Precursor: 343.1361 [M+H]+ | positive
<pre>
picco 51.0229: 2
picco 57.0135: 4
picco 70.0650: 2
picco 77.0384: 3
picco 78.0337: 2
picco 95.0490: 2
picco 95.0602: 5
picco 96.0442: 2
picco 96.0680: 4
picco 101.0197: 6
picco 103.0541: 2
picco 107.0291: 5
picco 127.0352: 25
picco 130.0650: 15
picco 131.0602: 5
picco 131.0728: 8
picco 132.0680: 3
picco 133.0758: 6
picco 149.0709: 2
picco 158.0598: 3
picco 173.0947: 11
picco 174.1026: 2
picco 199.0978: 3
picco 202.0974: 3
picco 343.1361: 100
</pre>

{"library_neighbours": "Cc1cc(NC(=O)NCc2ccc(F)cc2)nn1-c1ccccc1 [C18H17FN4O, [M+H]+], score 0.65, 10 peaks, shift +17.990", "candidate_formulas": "C12H18N6O6 (+0.1 ppm), C18H16F2N4O (-1.2 ppm), C20H20ClFN2 (-3.2 ppm), C11H22N2O10 (+4.0 ppm); 33 CHNOPSFCl formulas within 5 ppm", "formula": "C18H16F2N4O", "precursor_ion": "C18H17F2N4O+", "diagnostic_ions": "77.0384 = phenyl", "name": "N-[(3,5-DIFLUOROPHENYL)METHYL]-6-(3,5-DIMETHYL-1H-PYRAZOL-1-YL)PYRIDINE-3-CARBOXAMIDE", "smiles": "Cc1cc(C)n(-c2ccc(C(=O)NCc3cc(F)cc(F)c3)cn2)n1", "instrument": "Orbitrap ID-X, MSn scans merged into one pseudo-MS2", "collision_energy": "stepped or merged NCE 20/40/60"}
